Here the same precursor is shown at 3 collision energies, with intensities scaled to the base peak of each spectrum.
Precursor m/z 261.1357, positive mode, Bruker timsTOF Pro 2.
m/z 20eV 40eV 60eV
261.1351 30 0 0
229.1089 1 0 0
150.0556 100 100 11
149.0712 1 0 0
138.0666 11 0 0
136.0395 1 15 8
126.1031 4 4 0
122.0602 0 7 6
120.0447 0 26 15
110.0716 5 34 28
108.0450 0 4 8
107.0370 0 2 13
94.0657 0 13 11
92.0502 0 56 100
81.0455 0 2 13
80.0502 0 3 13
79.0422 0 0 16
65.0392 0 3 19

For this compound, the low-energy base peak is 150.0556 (C8H8NO2+) and the high-energy base peak is 92.0502 (C6H6N+).
ADDUCT: [M+H]+
FRAGMENTS: 150.0556 C8H8NO2+; 138.0666 C6H8N3O+; 136.0395 C7H6NO2+; 120.0447 C7H6NO+; 110.0716 C5H8N3+; 94.0657 C6H8N+; 92.0502 C6H6N+; 81.0455 C4H5N2+
FORMULA: C13H16N4O2
SMILES: COc1nc(C)ccc1C(=O)N(C)c1ccn(C)n1
NAME: 2-methoxy-N,6-dimethyl-N-(1-methyl-1H-pyrazol-3-yl)pyridine-3-carboxamide
